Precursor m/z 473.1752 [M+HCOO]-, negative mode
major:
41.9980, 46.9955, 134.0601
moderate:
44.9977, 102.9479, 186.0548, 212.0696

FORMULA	C23H28N2O4S
PRECURSOR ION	C24H29N2O6S-
FRAGMENTS	46.9955 CH3S-; 44.9977 CHO2-; 41.9980 CNO-
DIAGNOSTIC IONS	41.9980 = cyanate
RDBE	11
GROUPS	ester, amide, methoxy, thioether, benzene ring
SMILES	COC(=O)C(CCSC)NC(=O)C(Cc1ccccc1)NC(=O)c1ccc(C)cc1
INSTRUMENT	Orbitrap ID-X
COLLISION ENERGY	60% (normalized)
